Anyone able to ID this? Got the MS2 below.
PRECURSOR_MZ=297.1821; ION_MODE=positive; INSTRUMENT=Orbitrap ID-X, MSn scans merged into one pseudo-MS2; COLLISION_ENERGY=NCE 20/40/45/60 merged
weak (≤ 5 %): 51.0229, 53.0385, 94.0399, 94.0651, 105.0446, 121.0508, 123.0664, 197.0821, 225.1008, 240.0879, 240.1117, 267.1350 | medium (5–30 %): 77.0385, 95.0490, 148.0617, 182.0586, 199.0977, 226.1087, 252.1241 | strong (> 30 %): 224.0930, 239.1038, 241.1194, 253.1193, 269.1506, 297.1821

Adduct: [M+H]+
Formula: C16H20N6
Groups: aniline nitrogen; benzene ring; pyrazole; pyrimidine
Smiles: CCN(CC)c1nc(Nc2ccccc2)c2cnn(C)c2n1
